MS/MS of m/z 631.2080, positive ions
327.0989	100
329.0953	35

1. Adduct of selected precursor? [2M+Na]+
2. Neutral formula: C15H17ClN4O
3. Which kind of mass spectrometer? Bruker timsTOF Pro 2
4. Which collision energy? 20/40/60 eV combined
5. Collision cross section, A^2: 255.1
